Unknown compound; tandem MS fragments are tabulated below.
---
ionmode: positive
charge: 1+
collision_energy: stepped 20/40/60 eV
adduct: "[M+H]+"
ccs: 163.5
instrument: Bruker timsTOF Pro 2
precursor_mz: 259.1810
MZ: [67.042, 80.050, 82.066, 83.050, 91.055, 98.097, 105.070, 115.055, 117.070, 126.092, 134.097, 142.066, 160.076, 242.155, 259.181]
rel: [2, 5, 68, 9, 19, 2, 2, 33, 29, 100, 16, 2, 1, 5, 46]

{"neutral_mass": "258.1732", "precursor_ion": "C16H23N2O+", "formula": "C16H22N2O", "smiles": "O=C(CC1CCNCC1)NCC1Cc2ccccc21"}
